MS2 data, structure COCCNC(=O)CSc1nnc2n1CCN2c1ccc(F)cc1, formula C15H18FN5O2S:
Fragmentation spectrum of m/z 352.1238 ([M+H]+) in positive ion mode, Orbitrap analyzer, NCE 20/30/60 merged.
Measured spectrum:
W [up to 5%]: 45.0334 [C2H5O+],56.0493 [C3H6N+],59.0490 [C3H7O+],136.0556 [C8H7FN+],179.0074,236.0530,249.0606 [C11H10FN4S+]. M [5 to 30%]: 116.0164 [C4H6NOS+],180.0279,205.0885 [C10H10FN4+]. S [over 30%]: 166.0122,207.0388,277.0556 [C12H10FN4OS+],352.1236 [C15H19FN5O2S+].
